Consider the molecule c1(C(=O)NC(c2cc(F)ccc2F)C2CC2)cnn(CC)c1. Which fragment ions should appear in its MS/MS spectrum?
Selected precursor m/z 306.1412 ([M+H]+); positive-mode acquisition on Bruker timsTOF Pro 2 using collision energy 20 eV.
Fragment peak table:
95.0250 4 C4H3N2O+
123.0561 73 C6H7N2O+
127.0364 5 C7H5F2+
140.0827 4 C6H10N3O+
167.0676 100 C10H9F2+
306.1417 44 C16H18F2N3O+
